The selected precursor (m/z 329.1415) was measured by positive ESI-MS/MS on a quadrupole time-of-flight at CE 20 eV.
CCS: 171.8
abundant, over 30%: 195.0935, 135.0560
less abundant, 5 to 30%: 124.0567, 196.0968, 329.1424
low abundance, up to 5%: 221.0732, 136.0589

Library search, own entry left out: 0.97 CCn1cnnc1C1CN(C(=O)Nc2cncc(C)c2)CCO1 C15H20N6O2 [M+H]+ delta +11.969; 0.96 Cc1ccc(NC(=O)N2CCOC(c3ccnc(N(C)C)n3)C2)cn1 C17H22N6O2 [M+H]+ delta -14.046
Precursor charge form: [M+H]+
Anyone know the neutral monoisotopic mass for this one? 328.1336
Formula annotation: C17H17FN4O2
Assign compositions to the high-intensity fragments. 221.0732 C11H10FN2O2+, 195.0935 C10H12FN2O+, 124.0567 C7H7FN+
Resolved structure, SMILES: O=C(NCc1cccnc1)NC1CCN(c2ccccc2F)C1=O
